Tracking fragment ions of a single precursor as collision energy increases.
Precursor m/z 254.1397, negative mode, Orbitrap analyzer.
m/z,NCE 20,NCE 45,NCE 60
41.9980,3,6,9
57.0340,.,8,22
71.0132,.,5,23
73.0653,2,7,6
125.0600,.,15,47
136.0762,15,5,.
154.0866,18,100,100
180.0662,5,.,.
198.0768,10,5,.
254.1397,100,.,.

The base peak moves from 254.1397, C13H20NO4-, at the lowest energy to 154.0866, C8H12NO2-, at the highest.
1. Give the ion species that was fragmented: [M-H]-
2. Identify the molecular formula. C13H21NO4
3. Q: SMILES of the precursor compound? CC(C)(C)OC(=O)N1CC(C2CC(C(=O)O)C2)C1
